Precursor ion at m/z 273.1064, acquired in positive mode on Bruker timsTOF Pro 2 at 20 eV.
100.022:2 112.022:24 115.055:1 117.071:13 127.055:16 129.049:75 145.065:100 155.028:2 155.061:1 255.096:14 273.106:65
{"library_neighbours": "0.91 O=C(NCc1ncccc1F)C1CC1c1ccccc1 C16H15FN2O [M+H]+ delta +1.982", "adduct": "[M+H]+", "formula": "C15H16N2OS", "fragments": "255.096 C15H15N2S+, 145.065 C10H9O+, 129.049 C5H9N2S+, 127.055 C10H7+, 117.071 C9H9+, 112.022 C5H6NS+", "neutral_losses": "H2O (water) to 255.096", "rdbe": "9", "smiles": "O=C(NCCc1cscn1)C1CC1c1ccccc1"}
